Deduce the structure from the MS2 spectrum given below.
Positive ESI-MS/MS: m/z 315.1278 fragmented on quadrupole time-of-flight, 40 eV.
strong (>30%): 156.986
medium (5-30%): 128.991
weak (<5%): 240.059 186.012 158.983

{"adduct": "[M+H]+", "formula": "C15H20ClFN2O2", "rdbe": "6", "smiles": "NCCCOC1CCN(C(=O)c2cccc(F)c2Cl)CC1"}
